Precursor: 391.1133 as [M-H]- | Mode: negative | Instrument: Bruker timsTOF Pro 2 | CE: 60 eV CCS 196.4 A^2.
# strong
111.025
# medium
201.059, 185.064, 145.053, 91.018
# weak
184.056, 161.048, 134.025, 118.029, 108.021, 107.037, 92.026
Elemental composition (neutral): C19H21FN2O4S. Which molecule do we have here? N-{4-[cyclopropyl(methyl)sulfamoyl]phenyl}-2-(3-fluorophenoxy)propanamide. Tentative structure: CC(Oc1cccc(F)c1)C(=O)Nc1ccc(S(=O)(=O)N(C)C2CC2)cc1.
